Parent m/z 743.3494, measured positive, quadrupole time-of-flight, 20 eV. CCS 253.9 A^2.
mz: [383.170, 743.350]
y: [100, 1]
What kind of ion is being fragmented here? [2M+Na]+
Formula: C18H24N4O4
